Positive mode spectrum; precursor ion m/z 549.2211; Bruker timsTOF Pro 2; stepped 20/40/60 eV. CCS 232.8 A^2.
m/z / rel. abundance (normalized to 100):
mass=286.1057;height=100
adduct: [2M+Na]+
formula: C14H17NO4
fragments: 286.1057 C14H17NNaO4+
